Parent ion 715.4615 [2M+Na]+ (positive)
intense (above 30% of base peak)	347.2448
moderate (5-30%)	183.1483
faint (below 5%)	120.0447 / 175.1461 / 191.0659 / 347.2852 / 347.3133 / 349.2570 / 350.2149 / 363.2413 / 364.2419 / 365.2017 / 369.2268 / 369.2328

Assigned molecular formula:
C19H30N4O2
Assigned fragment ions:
183.1483 C10H19N2O+
Putative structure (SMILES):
C1CN(C(=O)NCC2CCN(CCC)CC2)CC1Oc1cccnc1
MS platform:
Bruker timsTOF Pro 2
Which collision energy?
20/40/60 eV combined
Collision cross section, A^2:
263.4
